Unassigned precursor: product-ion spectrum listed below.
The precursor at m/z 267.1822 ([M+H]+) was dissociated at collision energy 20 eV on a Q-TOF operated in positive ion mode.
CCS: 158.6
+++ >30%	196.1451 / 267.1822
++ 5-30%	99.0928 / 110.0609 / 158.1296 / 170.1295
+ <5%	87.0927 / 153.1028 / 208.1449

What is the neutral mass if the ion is [M+H]+? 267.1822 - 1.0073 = 266.1749 Da.
Filtering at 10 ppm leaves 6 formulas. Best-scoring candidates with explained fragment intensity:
C10H23FN4O3 -1.9 ppm, 92%
C13H22N4O2 +2.4 ppm, 100%
C11H27N2O3P -3.8 ppm, 87%
Formula C13H22N4O2 matches the most product ion signal (+2.4 ppm, 5 rings plus double bonds).
Interpreting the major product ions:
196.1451 C10H18N3O+, loss of C3H5NO
170.1295 C8H16N3O+, loss of C5H7NO
158.1296 C7H16N3O+, loss of C6H7NO
110.0609 C6H8NO+, loss of C7H15N3O
99.0928 C5H11N2+, loss of C8H12N2O2
Hence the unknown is CNCC(=O)N1CCN(Cc2nc(C)c(C)o2)CC1, corresponding to C13H22N4O2.
